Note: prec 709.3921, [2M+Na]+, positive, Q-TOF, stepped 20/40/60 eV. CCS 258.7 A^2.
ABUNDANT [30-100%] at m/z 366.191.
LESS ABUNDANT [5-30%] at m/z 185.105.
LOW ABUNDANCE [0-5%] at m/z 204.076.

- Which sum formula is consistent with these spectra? C18H25N5O2
- Which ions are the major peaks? 366.191 C18H25N5NaO2+; 185.105 C10H14N2Na+
- Can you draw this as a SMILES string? Cc1noc(C(NC(=O)N2CCN(C)c3ccccc3C2)C(C)C)n1
